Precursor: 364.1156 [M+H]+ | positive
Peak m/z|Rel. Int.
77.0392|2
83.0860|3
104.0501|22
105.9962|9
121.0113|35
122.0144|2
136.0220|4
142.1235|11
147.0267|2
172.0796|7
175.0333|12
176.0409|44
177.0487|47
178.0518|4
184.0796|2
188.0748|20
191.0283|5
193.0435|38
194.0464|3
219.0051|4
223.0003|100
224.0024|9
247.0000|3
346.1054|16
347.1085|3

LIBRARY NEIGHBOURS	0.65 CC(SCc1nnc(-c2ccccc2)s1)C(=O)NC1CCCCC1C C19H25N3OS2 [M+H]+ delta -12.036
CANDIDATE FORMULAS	C19H16F3NO3 (+0.3 ppm), C17H21N3O2S2 (+2.2 ppm), C13H21N3O7S (-4.7 ppm), C11H26ClN3O4S2 (+8.3 ppm), C16H20ClF2NO4 (+9.4 ppm); 103 CHNOPSFCl formulas within 10 ppm
FORMULA	C17H21N3O2S2
FRAGMENTS	346.1054 C17H20N3OS2+; 223.0003 C9H7N2OS2+; 188.0748 C8H14NO2S+; 177.0487 C9H9N2S+; 176.0409 C9H8N2S+
SMILES	O=C(CS(=O)Cc1nnc(-c2ccccc2)s1)NC1CCCCC1
NAME	N-cyclohexyl-2-[(5-phenyl-1,3,4-thiadiazol-2-yl)methanesulfinyl]acetamide
INSTRUMENT	Bruker timsTOF Pro 2
COLLISION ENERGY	20/40/60 eV combined
CCS	187.8
